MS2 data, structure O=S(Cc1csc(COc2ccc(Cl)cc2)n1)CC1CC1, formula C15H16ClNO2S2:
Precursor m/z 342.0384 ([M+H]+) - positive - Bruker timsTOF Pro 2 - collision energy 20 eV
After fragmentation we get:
below 5%: [167.0765]
5-30%: [342.0392, 287.9918, 269.9813, 198.0406, 187.0124, 112.0218, 111.0143]
above 30% of base peak: [239.0167, 238.0093]
Collision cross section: 247.8
